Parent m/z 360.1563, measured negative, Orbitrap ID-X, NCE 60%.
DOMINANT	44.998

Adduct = [M+HCOO]-
Neutral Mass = 315.1583
Formula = C17H21N3O3
Groups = methoxy; urea; benzene ring; pyridine
Smiles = C(=O)(NCc1cccc(OC)c1)NCc1cccnc1OCC
Name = 3-[(2-ETHOXYPYRIDIN-3-YL)METHYL]-1-[(3-METHOXYPHENYL)METHYL]UREA
